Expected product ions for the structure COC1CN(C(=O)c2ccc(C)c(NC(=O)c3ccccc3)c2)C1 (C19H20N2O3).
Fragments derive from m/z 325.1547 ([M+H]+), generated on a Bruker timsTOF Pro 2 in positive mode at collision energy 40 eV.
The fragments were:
77.039:10 79.054:4 105.034:77 107.049:4 165.071:4 182.097:7 184.076:8 192.082:9 195.068:5 210.092:44 238.087:100
Ion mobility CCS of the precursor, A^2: 182.5
